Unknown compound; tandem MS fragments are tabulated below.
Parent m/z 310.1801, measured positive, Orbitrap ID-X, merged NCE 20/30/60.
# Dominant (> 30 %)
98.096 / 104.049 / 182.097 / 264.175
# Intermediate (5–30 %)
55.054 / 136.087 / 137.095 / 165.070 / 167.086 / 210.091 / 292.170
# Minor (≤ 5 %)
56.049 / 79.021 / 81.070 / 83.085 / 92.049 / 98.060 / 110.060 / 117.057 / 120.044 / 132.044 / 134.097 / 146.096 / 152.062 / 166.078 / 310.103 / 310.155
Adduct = [M+H]+
Formula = C20H23NO2
Smiles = O=C(NC1CCCCC1)C(O)(c1ccccc1)c1ccccc1
Name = Benzenamine, N-cyclohexyl-alpha-hydroxy-alpha-phenyl-
